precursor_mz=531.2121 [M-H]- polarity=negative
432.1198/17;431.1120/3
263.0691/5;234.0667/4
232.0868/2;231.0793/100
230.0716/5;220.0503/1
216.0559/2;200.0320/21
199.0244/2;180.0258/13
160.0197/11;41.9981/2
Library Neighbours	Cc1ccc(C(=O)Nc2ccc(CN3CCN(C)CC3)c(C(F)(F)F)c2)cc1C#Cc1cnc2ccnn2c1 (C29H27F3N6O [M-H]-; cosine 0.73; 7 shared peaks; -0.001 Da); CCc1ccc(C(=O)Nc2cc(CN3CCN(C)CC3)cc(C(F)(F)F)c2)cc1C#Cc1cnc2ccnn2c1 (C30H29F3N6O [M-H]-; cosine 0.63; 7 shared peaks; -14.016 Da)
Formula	C29H27F3N6O
Precursor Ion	C29H26F3N6O-
Diagnostic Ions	41.9981 = cyanate
Class	Anilides
Smiles	N1(C)CCN(Cc2ccc(NC(=O)c3ccc(C)c(C#Cc4cnc5cccnn45)c3)cc2C(F)(F)F)CC1
Name	Ponatinib
Instrument	Orbitrap ID-X
Collision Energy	60% (normalized)
